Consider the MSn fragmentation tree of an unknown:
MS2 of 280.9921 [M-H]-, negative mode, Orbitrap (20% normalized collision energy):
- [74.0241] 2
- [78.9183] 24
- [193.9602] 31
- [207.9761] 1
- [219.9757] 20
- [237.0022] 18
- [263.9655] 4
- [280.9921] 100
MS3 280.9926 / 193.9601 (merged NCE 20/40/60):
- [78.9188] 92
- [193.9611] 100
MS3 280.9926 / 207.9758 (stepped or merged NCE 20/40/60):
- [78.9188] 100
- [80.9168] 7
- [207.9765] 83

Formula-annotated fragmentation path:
C11H10BrN2O2-, minus C3H5NO2 gives C8H5BrN-
C11H10BrN2O2-, minus C2H3NO2 gives C9H7BrN-
Candidate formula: C11H11BrN2O2. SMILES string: c1cc(Br)cc2[nH]cc(CC(N)C(=O)O)c12.
